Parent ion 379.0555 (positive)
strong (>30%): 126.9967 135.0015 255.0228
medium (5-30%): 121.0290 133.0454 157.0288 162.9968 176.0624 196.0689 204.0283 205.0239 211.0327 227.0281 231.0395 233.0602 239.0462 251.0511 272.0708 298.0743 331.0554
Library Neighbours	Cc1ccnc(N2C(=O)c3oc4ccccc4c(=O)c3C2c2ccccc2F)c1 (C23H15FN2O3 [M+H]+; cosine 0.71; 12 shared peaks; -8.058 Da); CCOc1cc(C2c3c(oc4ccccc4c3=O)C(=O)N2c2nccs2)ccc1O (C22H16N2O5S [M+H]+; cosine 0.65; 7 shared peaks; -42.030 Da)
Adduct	[M+H]+
Neutral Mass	378.0474
Candidate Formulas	C20H11FN2O3S (+2.1 ppm), C13H15ClF4O6 (-2.9 ppm), C23H7F5 (+3.8 ppm), C20H14N2O2S2 (-3.8 ppm), C9H8F6N6O4 (-7.7 ppm); 196 CHNOPSFCl formulas within 10 ppm
Formula	C20H11FN2O3S
Smiles	O=C1c2oc3ccccc3c(=O)c2C(c2ccccc2F)N1c1nccs1
Instrument	Bruker timsTOF Pro 2
Collision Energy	60 eV
Ccs	179.5
